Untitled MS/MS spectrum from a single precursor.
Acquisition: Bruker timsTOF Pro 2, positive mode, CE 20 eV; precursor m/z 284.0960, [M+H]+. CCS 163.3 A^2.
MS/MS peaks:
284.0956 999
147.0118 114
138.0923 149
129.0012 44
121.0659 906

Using [M+H]+, the arithmetic 284.0960 - 1.0073 gives 283.0887 Da for M.
For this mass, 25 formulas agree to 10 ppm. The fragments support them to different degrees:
C8H12F3N5O3 -1.8 ppm, 100%
C11H11F2N5O2 +2.3 ppm, 100%
C13H17NO4S +3.2 ppm, 100%
No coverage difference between C13H17NO4S and C8H12F3N5O3 was observed; formula = C13H17NO4S (+3.2 ppm, RDBE 6).
Proposed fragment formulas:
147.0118 C5H7O3S+, loss of C8H11NO
138.0923 C8H12NO+, loss of C5H6O3S
129.0012 C5H5O2S+, loss of C8H13NO2
121.0659 C8H9O+, loss of C5H9NO3S
Assign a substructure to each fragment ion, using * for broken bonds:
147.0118 *C(=O)C1CCS(=O)(=O)C1
138.0923 *NCCc1ccccc1O
121.0659 *CCc1ccccc1O
Taken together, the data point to S1(=O)(=O)CCC(C(=O)NCCc2ccccc2O)C1 (C13H17NO4S).
